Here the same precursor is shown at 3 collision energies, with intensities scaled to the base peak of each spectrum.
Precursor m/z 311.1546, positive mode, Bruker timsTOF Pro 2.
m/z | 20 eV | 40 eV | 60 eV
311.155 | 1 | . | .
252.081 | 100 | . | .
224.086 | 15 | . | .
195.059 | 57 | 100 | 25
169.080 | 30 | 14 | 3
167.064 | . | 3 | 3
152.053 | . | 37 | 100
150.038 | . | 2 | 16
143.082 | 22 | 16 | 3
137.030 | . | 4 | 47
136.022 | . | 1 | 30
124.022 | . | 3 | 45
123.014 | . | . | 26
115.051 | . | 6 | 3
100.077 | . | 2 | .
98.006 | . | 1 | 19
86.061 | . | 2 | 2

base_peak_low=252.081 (C11H14N3O2S+); base_peak_high=152.053 (C8H10NS+)
Adduct	[M+H]+
Formula	C14H22N4O2S
Smiles	N(C)(CC)C(=O)CNC(=O)N1CCC(c2nccs2)CC1
